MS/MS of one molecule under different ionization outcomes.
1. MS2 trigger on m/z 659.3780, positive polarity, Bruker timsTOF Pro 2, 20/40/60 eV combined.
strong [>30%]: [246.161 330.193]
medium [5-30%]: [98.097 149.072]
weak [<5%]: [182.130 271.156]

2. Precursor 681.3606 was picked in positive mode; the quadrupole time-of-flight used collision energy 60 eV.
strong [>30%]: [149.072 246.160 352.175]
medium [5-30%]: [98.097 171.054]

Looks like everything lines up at 329.1854 from 659.3780 as [2M+H]+; 329.1857 from 681.3606 as [2M+Na]+ neutral.
Identify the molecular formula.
C17H23N5O2
Formula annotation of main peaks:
from the [2M+H]+ precursor, 330.193 C17H24N5O2+; 246.161 C14H20N3O+; 182.130 C9H16N3O+; 149.072 C8H9N2O+; 98.097 C6H12N+
SMILES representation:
Cc1nc(C2CCCCCN2C(=O)c2[nH]nc3c2CCCC3)no1
